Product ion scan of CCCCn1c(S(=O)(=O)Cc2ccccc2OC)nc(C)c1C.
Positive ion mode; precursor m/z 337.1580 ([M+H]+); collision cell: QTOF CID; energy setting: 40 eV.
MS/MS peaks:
- INTENSE (> 30 %): 91.055; 121.065
- MODERATE (5–30 %): 93.070; 109.077; 151.124; 185.108; 199.123; 202.111
CCS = 171.8
